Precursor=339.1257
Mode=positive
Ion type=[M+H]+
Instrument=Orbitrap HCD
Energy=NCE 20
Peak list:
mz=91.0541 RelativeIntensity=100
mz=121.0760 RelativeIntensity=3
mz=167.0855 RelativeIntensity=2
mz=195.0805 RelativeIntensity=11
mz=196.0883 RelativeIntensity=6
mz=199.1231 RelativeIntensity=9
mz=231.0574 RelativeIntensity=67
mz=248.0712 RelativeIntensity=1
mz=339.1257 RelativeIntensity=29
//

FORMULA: C20H19ClN2O
SMILES: Clc1ccc(OCc2ccccc2)c(CNCc2ccncc2)c1
NAME: N-[2-(benzyloxy)-5-chlorobenzyl]-N-(4-pyridinylmethyl)amine
